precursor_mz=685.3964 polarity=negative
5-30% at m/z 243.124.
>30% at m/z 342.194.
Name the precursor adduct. [2M-H]-. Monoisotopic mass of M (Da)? 343.2008. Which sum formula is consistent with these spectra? C18H25N5O2. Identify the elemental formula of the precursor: C36H49N10O4-. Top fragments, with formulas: 342.194 C18H24N5O2-, 243.124 C13H15N4O-. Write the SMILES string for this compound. C1CCC(C(=O)Nc2cccc3[nH]cnc23)CN1C(=O)NCC(C)C. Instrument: Bruker timsTOF Pro 2. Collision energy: 20 eV. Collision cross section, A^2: 263.2.
